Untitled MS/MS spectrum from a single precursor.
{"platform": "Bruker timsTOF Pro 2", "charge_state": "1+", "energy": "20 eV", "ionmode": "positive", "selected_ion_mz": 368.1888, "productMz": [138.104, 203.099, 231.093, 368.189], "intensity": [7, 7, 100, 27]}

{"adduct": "[M+H]+", "formula": "C20H22FN5O", "smiles": "CC1CC1c1cc(NC(=O)C2CCN(c3ccc(C#N)cc3F)CC2)[nH]n1"}
